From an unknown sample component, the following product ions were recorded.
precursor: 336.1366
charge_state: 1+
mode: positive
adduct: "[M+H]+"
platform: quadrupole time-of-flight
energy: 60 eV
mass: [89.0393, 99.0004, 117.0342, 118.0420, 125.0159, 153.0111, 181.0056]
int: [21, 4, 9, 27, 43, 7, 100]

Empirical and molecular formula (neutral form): C18H22ClNO3. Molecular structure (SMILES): O=C(c1cc(Cl)cc2c1OCC2)N1CCC(OC2CCC2)CC1. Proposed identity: 1-(5-chloro-2,3-dihydro-1-benzofuran-7-carbonyl)-4-cyclobutoxypiperidine.
